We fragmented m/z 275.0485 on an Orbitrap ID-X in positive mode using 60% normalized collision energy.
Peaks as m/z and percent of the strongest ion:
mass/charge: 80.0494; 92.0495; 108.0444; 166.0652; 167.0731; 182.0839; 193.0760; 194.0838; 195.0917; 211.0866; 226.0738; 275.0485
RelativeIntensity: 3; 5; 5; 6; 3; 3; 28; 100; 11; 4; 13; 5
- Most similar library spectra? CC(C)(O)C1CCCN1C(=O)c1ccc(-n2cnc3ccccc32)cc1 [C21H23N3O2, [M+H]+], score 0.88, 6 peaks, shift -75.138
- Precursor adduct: [M+H]+
- Monoisotopic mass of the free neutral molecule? 274.0412
- Candidate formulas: C13H10N2O3S (0.0 ppm), C13H7F5O (-1.8 ppm), C11H12FO5P (+2.1 ppm), C8H17Cl2N2O2P (+2.8 ppm); 23 CHNOPSFCl formulas within 5 ppm
- Determine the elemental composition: C13H10N2O3S
- Give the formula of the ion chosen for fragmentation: C13H11N2O3S+
- Which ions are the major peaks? 195.0917 C13H11N2+, 194.0838 C13H10N2+, 193.0760 C13H9N2+
- Degree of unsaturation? 10
- Structure, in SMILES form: O=S(=O)(O)c1ccc2nc(-c3ccccc3)[nH]c2c1
- Structure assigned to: Ensulizole
